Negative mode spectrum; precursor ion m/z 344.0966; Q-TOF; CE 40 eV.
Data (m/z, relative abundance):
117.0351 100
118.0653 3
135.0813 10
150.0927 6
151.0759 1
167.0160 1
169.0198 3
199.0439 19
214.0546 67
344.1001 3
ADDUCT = [M-H]-
FORMULA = C18H19NO4S
SMILES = COCCc1ccc(S(=O)(=O)NCc2cc3ccccc3o2)cc1
